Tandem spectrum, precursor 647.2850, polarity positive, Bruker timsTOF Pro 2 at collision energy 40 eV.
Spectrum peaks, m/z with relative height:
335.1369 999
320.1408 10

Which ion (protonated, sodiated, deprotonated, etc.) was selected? [2M+Na]+. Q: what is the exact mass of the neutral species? 312.1474. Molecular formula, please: C18H20N2O3. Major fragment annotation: 335.1369 C18H20N2NaO3+. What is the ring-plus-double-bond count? 10.
